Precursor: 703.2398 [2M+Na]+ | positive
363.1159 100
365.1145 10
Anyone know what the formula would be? C16H21FN2O3S
Which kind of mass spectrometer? Bruker timsTOF Pro 2
Energy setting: 20/40/60 eV combined
CCS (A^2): 259.7
